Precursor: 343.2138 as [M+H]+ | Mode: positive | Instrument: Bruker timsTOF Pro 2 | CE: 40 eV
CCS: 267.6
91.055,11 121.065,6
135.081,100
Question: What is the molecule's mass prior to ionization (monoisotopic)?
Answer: 342.2056
Question: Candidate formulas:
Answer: C13H32Cl2N6 (-0.1 ppm), C16H27FN4O3 (-0.6 ppm), C17H31N2O3P (-2.1 ppm), C19H26N4O2 (+2.8 ppm), C11H31ClN8S (-4.6 ppm); 33 CHNOPSFCl formulas within 10 ppm
Question: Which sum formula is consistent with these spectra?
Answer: C19H26N4O2
Question: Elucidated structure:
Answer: COc1ccc(CNC(=O)N2CCC(Cc3cnn(C)c3)C2)cc1C
